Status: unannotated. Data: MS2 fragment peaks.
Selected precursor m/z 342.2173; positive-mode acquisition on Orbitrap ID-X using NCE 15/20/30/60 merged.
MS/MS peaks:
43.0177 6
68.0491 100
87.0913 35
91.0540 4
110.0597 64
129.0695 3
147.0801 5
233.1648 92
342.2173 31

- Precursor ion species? [M+H]+
- Molecule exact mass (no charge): 341.2103
- What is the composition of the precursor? C20H28N3O2+
- Note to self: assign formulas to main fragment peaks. 233.1648 C14H21N2O+; 110.0597 C6H8NO+; 87.0913 C4H11N2+; 68.0491 C4H6N+; 43.0177 C2H3O+
- What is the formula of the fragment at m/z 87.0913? C4H11N2+
- Diagnostic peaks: 91.0540 = benzyl/tropylium
- Best-fit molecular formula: C20H27N3O2
- functional_groups: amide; tertiary amine; benzene ring; piperazine
- Which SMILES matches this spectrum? Cc1noc(C)c1CN1CCN(C(=O)CCCc2ccccc2)CC1
